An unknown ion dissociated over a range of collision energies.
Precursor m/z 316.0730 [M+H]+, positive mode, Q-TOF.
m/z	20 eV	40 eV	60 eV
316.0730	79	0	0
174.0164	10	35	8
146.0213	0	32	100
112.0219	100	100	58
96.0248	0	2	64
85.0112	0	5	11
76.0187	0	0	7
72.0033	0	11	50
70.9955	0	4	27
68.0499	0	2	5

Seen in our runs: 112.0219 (C5H6NS+) tops the low-energy scan, 146.0213 (C6H3F3N+) tops the high-energy scan.
Question: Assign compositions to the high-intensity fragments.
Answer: 174.0164 C7H3F3NO+; 146.0213 C6H3F3N+; 112.0219 C5H6NS+
Question: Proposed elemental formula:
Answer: C13H12F3N3OS
Question: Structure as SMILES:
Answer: Cc1csc(CN(C)C(=O)c2cccnc2C(F)(F)F)n1
